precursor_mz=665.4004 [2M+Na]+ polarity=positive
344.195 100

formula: C17H27N3O3
instrument: Bruker timsTOF Pro 2
collision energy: 60 eV
ccs: 266.4
